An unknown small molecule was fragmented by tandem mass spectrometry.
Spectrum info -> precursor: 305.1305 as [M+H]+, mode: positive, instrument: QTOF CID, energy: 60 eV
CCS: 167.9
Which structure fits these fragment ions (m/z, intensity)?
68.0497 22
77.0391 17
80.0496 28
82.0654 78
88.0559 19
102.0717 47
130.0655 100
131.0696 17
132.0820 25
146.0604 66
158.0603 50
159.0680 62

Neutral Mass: 304.1223
Precursor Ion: C16H18FN2O3+
Fragments: 146.0604 C9H8NO+, 130.0655 C9H8N+, 82.0654 C5H8N+
Diagnostic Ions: 77.0391 = phenyl
Formula: C16H17FN2O3
Rdbe: 9
Groups: amide, alcohol, benzene ring, pyridine, pyrrolidine
Smiles: O=C(Cn1ccc(=O)c2ccccc21)N1CC(F)CC1CO
Name: 1-{2-[(2S,4S)-4-fluoro-2-(hydroxymethyl)pyrrolidin-1-yl]-2-oxoethyl}-1,4-dihydroquinolin-4-one
